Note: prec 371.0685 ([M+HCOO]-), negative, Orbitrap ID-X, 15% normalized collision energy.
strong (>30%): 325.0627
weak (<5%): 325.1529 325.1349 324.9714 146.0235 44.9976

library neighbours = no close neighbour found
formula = C15H13F3N2OS
precursor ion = C16H14F3N2O3S-
smiles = O=C(NCC1(c2ccsc2)CC1)c1ccc(C(F)(F)F)nc1
